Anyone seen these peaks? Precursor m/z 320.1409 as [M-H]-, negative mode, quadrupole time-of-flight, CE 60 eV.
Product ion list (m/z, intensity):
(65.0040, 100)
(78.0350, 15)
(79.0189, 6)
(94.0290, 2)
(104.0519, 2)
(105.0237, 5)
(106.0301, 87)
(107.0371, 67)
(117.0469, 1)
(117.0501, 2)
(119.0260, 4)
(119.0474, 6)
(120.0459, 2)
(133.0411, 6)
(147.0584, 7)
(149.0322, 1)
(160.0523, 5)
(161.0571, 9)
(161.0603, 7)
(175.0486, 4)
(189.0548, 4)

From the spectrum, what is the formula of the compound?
C19H19N3O2
Canonical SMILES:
Cc1cc(C(=O)NCc2ccc3c(c2)CCC3)c2c(C)noc2n1
